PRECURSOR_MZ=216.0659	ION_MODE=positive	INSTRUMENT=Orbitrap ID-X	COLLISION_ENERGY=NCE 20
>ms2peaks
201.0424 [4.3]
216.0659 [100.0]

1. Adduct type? [M+H]+
2. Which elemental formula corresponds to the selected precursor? C12H10NO3+
3. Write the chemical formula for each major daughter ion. 201.0424 C11H7NO3+
4. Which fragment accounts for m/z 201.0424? C11H7NO3+
5. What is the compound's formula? C12H9NO3
6. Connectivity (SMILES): c1cc2c(OC)c3cccc(O)c3nc2o1
7. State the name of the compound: Robustine
